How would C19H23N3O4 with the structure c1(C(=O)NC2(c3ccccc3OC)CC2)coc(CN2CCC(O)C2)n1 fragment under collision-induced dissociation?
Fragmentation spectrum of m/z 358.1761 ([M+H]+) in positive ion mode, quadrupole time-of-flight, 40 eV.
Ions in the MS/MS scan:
100.0762 ... 100.0 [C5H10NO+], 91.0547 ... 29.1 [C7H7+], 147.0808 ... 10.1 [C10H11O+], 119.0860 ... 5.9 [C9H11+], 132.0574 ... 4.5 [C7H6N3+], 82.0652 ... 4.1 [C5H8N+], 117.0700 ... 3.8 [C9H9+], 107.0498 ... 3.5 [C7H7O+]
CCS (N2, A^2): 190.4
